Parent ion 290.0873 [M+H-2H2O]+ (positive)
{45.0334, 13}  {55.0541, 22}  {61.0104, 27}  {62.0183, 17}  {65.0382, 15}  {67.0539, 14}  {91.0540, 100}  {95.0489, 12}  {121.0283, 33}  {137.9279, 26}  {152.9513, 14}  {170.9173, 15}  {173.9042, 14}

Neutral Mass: 325.1009
Formula: C11H19NO10
Rdbe: 3
Class: Organic oxygen compounds > Organooxygen compounds > Carbohydrates and carbohydrate conjugates
Smiles: O=C(CO)NC1C(O)CC(O)(C(=O)O)OC1C(O)C(O)CO
Name: 3,5-Dideoxy-5-((Hydroxyacetyl)amino)-D-glycero-D-galacto-2-nonulosonic Acid
Reported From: Homo sapiens
Instrument: Orbitrap ID-X
Collision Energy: NCE 60%
